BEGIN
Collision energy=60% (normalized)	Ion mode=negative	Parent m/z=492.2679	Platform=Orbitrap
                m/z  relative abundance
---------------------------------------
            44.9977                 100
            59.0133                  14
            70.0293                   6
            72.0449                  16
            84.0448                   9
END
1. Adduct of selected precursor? [M+HCOO]-
2. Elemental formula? C19H37N5O7
3. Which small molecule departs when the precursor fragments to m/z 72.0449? C17H32N4O8
4. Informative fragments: 59.0133 = acetate or sugar cross-ring ion
5. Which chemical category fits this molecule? Organooxygen compounds / Carbohydrates and carbohydrate conjugates
6. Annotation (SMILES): CNC1C(O)C(OC2C(N)CC(N)C(OC3OC(CN)=CCC3N)C2O)OCC1(C)O
7. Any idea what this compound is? sisomicin
8. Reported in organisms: Micromonospora inyonensis
